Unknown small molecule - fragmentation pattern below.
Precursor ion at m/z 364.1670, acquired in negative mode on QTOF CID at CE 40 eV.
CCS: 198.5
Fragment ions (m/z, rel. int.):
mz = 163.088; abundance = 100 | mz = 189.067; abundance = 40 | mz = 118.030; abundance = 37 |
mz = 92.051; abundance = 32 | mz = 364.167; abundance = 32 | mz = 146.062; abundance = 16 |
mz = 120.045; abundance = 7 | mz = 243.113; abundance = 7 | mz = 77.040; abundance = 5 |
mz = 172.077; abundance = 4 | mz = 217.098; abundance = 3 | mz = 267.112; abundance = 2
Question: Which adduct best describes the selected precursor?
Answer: [M-H]-
Question: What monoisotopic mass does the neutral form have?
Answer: 365.1739
Question: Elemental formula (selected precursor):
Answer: C21H22N3O3-
Question: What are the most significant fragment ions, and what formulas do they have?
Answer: 243.113 C14H15N2O2-; 189.067 C10H9N2O2-; 163.088 C9H11N2O-; 146.062 C9H8NO-; 120.045 C7H6NO-; 118.030 C7H4NO-; 92.051 C6H6N-; 77.040 C6H5-
Question: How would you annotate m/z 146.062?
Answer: C9H8NO-
Question: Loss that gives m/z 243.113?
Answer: C7H7NO
Question: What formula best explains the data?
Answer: C21H23N3O3
Question: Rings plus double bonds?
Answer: 12
Question: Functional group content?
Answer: amide; benzene ring; pyrrolidine
Question: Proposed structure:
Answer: CCNC(=O)c1ccc(NC(=O)C2CCCN2C(=O)c2ccccc2)cc1
